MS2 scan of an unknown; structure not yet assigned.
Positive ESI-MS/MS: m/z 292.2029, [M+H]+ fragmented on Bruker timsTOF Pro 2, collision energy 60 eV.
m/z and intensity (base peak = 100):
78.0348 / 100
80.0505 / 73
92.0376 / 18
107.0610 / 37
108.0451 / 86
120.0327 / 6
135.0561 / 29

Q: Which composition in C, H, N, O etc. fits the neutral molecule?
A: C16H25N3O2
Q: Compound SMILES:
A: C1(CCNC(=O)c2cccnc2NC)CC(C)OC(C)C1
